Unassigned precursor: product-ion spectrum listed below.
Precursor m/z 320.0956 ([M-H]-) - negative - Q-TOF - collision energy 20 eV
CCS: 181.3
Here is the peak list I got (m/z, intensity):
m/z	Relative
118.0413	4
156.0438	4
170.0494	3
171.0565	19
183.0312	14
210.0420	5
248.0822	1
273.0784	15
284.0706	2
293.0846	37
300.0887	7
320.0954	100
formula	C17H12FN5O
smiles	Cc1ccc(C(=O)Nc2cnn(-c3ncccc3C#N)c2)c(F)c1
name	N-[1-(3-cyanopyridin-2-yl)-1H-pyrazol-4-yl]-2-fluoro-4-methylbenzamide
